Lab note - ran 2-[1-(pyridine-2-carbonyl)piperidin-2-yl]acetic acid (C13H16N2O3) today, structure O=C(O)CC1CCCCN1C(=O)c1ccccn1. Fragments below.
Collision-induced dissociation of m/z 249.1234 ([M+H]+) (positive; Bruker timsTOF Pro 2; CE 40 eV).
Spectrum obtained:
1) 78.0344 [1.00] [C5H4N+]
2) 79.0550 [0.04] [C6H7+]
3) 81.0706 [0.08] [C6H9+]
4) 84.0815 [0.05] [C5H10N+]
5) 105.0455 [0.03] [C6H5N2+]
6) 106.0293 [0.34] [C6H4NO+]
7) 189.1026 [0.20] [C11H13N2O+]
Ion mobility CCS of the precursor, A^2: 152.7
